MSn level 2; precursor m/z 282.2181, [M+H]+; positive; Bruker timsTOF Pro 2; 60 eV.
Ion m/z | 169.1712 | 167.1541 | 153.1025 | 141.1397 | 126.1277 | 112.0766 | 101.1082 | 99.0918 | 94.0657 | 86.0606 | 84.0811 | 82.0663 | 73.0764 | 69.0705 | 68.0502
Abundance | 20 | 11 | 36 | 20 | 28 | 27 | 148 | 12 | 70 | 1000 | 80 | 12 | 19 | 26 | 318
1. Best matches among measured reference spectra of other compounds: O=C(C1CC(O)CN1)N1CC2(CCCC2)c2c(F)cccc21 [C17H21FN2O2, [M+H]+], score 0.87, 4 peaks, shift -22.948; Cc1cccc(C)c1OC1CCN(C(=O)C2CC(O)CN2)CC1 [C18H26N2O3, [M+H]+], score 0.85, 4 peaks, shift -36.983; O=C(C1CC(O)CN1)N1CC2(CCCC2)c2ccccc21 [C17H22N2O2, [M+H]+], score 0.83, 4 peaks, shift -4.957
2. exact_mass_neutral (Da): 281.2103
3. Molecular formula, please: C15H27N3O2
4. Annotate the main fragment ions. 153.1025 C8H13N2O+, 101.1082 C5H13N2+, 94.0657 C6H8N+, 86.0606 C4H8NO+, 84.0811 C5H10N+, 68.0502 C4H6N+
5. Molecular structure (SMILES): C1(O)CNC(C(=O)N2CCCN(C3CCCC3)CC2)C1
